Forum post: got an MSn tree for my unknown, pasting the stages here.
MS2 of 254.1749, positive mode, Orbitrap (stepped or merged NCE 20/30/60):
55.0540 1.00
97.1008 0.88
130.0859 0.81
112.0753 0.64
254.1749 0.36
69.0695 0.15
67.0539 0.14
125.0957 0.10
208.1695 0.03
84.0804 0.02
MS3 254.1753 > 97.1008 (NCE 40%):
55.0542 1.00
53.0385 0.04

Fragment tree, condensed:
C14H24NO3+ -(C7H11NO3)-> C7H13+
{"adduct": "[M+H]+", "formula": "C14H23NO3", "smiles": "O=C(O)C1CCC(NC(=O)C2CCCCCC2)C1"}
